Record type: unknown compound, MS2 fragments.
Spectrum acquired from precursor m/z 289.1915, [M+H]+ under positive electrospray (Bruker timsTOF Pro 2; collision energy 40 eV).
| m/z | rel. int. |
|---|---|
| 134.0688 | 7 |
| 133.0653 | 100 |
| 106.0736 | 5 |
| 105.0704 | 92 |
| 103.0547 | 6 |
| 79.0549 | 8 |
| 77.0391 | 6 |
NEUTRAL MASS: 288.1838
PRECURSOR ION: C17H25N2O2+
FRAGMENTS: 133.0653 C9H9O+; 105.0704 C8H9+; 103.0547 C8H7+; 79.0549 C6H7+; 77.0391 C6H5+
DIAGNOSTIC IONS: 77.0391 = phenyl
FORMULA: C17H24N2O2
RDBE: 7
GROUPS: amide, benzene ring
SMILES: C1(CC(N)=O)CCCN(C(=O)c2c(C)cccc2C)CC1
